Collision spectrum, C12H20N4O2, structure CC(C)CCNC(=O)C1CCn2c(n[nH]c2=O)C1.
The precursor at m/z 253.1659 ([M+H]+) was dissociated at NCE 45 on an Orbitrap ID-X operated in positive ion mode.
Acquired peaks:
                 m/z    RelativeIntensity
             253.166                    9
             166.061                    5
             138.066                  100
             124.076                    3
              95.060                    4
              88.112                   14
              82.065                    3
              71.085                    8
              68.049                   11
              43.054                    3
              41.038                    3
